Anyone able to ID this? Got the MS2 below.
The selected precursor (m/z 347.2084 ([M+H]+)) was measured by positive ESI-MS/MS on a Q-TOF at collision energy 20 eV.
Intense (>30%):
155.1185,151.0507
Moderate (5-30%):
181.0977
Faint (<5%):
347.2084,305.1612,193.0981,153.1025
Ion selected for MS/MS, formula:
C18H27N4O3+
Assign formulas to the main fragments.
181.0977 C9H13N2O2+, 155.1185 C8H15N2O+, 151.0507 C7H7N2O2+
Annotate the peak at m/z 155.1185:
C8H15N2O+
Single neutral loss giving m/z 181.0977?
C9H14N2O
Write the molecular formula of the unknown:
C18H26N4O3
Structure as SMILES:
Cc1cnc(OC(C)C)c(NC(=O)N2CCCC3C(=O)N(C)CC32)c1
